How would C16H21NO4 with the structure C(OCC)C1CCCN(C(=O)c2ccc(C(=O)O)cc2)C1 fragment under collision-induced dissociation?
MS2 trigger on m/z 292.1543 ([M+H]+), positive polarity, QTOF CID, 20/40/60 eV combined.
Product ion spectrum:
strong (>30%): 149.024 [C8H5O3+]
medium (5-30%): 65.039 [C5H5+] 121.029 [C7H5O2+] 246.113 [C14H16NO3+] 292.154 [C16H22NO4+]
weak (<5%): 93.034 [C6H5O+] 103.018 [C7H3O+] 192.066 [C10H10NO3+]
Collision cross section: 168.0
